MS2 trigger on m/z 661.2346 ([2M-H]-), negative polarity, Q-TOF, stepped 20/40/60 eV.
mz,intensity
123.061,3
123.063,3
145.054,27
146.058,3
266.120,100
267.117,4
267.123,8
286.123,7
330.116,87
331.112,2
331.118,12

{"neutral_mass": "331.1220", "formula": "C18H18FNO4", "precursor_ion": "C36H35F2N2O8-", "groups": "carboxylic acid, amide, methoxy, benzene ring, aryl fluoride", "smiles": "COc1cc(CNC(=O)C(C)c2ccccc2F)ccc1C(=O)O"}
